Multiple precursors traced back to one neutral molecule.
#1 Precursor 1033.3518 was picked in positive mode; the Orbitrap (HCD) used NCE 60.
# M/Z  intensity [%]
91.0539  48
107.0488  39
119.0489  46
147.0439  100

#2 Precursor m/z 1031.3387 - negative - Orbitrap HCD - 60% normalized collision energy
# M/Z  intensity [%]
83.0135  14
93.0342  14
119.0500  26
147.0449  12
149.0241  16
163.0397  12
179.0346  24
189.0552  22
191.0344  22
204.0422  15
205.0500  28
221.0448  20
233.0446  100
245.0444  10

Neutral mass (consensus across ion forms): 1032.3445 from 1033.3518 as [M+H]+; 1032.3460 from 1031.3387 as [M-H]-
formula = C49H60O24
fragments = from the [M+H]+ precursor, 147.0439 C9H7O2+, 119.0489 C8H7O+, 107.0488 C7H7O+, 91.0539 C7H7+
smiles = CC(=O)OC1C(C)OC(OC2C(C)OC(OC3C(C)OC(c4c(O)cc(OC5OC(CO)C(O)C5O)c(C(=O)CCc5ccc(O)cc5)c4O)C(O)C3O)C(O)C2OC(=O)C=Cc2ccc(O)cc2)C(O)C1O
